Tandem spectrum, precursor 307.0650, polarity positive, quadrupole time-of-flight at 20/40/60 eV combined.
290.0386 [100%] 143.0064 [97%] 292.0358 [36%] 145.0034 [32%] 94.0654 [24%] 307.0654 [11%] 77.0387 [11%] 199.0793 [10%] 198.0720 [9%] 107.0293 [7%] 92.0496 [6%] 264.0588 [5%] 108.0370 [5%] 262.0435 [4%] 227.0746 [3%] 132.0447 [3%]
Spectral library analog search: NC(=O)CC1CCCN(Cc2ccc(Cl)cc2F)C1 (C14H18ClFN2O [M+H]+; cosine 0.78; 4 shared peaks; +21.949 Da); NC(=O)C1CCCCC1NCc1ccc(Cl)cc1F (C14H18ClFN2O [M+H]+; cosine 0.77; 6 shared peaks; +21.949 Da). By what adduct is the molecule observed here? [M+H]+. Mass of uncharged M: 306.0571. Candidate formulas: C9H20Cl2N2O3S (+1.8 ppm), C15H12ClFN2O2 (+1.9 ppm), C8H14N6O3S2 (+2.8 ppm), C11H10F4N4S (+4.9 ppm), C10H10ClF3N6 (-9.9 ppm); 71 CHNOPSFCl formulas within 10 ppm. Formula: C15H12ClFN2O2. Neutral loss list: H3N (ammonia) to 290.0386. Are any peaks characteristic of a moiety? 77.0387 = phenyl. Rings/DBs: 10. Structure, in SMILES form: NC(=O)c1cccc(NC(=O)Cc2c(F)cccc2Cl)c1.
